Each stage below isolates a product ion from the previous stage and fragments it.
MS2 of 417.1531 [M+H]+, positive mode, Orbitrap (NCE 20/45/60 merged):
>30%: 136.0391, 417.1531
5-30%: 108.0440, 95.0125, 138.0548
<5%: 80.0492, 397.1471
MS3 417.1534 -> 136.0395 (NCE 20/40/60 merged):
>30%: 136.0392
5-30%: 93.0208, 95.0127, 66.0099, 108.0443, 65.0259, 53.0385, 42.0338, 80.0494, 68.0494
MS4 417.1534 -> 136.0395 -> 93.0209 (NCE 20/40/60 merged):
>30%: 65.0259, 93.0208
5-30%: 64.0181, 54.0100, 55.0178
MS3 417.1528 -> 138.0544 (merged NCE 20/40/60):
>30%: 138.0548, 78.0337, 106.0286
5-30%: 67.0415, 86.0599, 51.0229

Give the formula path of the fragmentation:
C21H20F3N4O2+ -(C14H14F3N3)-> C7H6NO2+ -(C2H3O)-> C5H3NO+
C21H20F3N4O2+ -(C14H12F3N3)-> C7H8NO2+
Question: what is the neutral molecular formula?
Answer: C21H19F3N4O2
Question: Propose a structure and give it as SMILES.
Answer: COc1ccc(C(=O)N2CCCn3nc(-c4ccc(C(F)(F)F)cc4)cc3C2)cn1
Question: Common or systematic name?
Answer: 2-METHOXY-5-{2-[4-(TRIFLUOROMETHYL)PHENYL]-4H,5H,6H,7H,8H-PYRAZOLO[1,5-A][1,4]DIAZEPINE-5-CARBONYL}PYRIDINE
